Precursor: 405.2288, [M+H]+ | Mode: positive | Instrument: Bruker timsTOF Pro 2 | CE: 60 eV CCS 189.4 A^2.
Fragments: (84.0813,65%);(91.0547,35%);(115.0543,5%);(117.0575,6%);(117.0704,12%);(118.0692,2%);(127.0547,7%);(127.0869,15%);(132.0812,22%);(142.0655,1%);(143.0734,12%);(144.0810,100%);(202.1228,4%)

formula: C24H28N4O2
smiles: O=C(NCCc1cc2ccccc2[nH]1)NC1CCCN(C(=O)Cc2ccccc2)C1
